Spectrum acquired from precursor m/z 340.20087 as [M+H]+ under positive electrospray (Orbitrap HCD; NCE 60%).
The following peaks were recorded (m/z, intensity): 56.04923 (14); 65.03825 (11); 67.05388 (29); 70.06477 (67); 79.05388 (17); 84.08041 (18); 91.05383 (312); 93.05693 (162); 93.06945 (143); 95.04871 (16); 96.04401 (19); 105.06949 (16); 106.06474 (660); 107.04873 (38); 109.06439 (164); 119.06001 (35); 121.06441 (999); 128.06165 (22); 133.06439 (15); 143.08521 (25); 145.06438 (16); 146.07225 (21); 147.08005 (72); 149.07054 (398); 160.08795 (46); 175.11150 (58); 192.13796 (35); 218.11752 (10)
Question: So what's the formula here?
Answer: C20H25N3O2
Question: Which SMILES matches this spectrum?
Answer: COc1ccccc1CC1CCCN1C(=O)NCCc1cccnc1
